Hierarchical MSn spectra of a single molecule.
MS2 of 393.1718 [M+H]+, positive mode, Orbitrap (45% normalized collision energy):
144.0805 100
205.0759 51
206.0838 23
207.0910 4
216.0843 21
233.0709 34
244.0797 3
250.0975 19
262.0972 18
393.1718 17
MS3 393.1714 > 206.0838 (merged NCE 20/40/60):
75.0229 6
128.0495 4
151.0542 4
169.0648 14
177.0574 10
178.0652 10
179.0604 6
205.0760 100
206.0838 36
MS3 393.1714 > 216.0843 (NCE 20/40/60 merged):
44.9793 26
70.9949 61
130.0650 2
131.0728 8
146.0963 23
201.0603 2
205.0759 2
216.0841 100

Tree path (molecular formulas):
C25H21N4O+ -(C11H11N2O)-> C14H10N2+
Deduce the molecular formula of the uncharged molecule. C25H20N4O
So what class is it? Quinolines and derivatives / Quinoline carboxamides
SMILES: O=C(NCCc1c[nH]c2ccccc12)c1cc(-c2ccncc2)nc2ccccc12
